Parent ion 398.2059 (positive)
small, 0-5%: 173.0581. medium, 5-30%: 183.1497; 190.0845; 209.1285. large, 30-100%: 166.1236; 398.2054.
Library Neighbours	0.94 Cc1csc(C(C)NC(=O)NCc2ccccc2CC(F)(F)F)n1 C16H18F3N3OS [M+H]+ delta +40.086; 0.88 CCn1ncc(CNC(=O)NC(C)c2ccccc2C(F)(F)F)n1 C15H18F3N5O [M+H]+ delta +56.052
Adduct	[M+H]+
Formula	C20H26F3N3O2
Smiles	c1cccc(CC(F)(F)F)c1CNC(=O)NC1CCCC(N2CCCC2=O)C1
Instrument	Bruker timsTOF Pro 2
Collision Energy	20 eV
Ccs	190.5
